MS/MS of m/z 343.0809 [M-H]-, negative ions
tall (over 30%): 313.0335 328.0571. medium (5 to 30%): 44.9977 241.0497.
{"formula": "C18H16O7", "rdbe": "11", "class": "Flavonoids / O-methylated flavonoids", "smiles": "COc1ccc(-c2cc(=O)c3c(O)c(OC)c(O)c(OC)c3o2)cc1", "name": "Nevadensin", "instrument": "Orbitrap ID-X", "collision_energy": "30% (normalized)"}
